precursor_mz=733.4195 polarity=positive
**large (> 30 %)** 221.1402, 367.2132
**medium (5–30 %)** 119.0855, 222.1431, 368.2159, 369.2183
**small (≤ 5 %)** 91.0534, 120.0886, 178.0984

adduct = [2M+H]+
neutral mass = 366.2056
formula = C21H26N4O2
fragments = 367.2132 C21H27N4O2+, 221.1402 C11H17N4O+, 119.0855 C9H11+
name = 1-[4-(5-cyclopropyl-1H-pyrazole-3-carbonyl)piperazin-1-yl]-2-methyl-2-phenylpropan-1-one
smiles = CC(C)(C(=O)N1CCN(C(=O)c2cc(C3CC3)[nH]n2)CC1)c1ccccc1
instrument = Bruker timsTOF Pro 2
collision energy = 20/40/60 eV combined
ccs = 264.1
